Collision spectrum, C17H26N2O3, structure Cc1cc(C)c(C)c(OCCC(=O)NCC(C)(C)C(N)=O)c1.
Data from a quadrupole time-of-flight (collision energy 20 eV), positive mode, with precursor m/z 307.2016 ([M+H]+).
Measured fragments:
Big peaks (> 30 %) at m/z 191.107 [C12H15O2+] 262.180 [C16H24NO2+] 290.175 [C17H24NO3+].
Mid-size peaks (5–30 %) at m/z 72.081 [C4H10N+] 126.091 [C7H12NO+] 154.087 [C8H12NO2+] 220.133 [C13H18NO2+].
Small peaks (≤ 5 %) at m/z 190.123 [C12H16NO+].
Collision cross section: 179.8
